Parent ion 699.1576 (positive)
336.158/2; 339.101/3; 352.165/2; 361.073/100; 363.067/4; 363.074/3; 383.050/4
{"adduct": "[2M+Na]+", "neutral_mass": "338.0837", "formula": "C17H14N4O2S", "fragments": "361.073 C17H14N4NaO2S+", "instrument": "Bruker timsTOF Pro 2", "collision_energy": "stepped 20/40/60 eV", "ccs": "253.2"}
